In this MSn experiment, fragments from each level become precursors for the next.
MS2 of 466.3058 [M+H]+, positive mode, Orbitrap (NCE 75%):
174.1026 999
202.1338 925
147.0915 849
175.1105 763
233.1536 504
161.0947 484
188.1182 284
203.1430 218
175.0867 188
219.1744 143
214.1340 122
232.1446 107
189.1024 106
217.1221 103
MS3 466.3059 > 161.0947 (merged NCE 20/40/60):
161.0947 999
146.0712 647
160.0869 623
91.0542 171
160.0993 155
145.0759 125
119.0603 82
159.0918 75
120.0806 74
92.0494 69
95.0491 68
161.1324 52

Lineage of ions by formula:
C28H40N3O3+ -(C19H29O3)-> C9H11N3+
Which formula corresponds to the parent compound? C28H39N3O3
What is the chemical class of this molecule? Organic oxygen compounds > Organooxygen compounds > Carbonyl compounds
Report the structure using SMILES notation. Cc1cc2nc(NCCCO)n(CC(=O)c3cc(C(C)(C)C)c(O)c(C(C)(C)C)c3)c2cc1C
